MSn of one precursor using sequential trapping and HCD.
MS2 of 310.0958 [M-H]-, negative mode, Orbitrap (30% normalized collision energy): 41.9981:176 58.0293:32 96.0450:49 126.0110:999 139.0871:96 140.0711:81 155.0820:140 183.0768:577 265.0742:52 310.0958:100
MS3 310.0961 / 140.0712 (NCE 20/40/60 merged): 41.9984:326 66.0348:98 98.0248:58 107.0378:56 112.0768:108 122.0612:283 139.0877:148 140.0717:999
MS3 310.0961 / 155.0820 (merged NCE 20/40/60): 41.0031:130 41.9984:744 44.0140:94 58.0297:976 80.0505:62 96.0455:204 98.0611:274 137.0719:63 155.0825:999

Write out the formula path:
C14H17ClN3O3-, minus C7H7ClN2O gives C7H10NO2-
C14H17ClN3O3-, minus C7H6ClNO gives C7H11N2O2-
Provide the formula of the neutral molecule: C14H18ClN3O3. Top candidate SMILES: NC(=O)C1(O)CCCN(CC(=O)Nc2ccccc2Cl)C1.
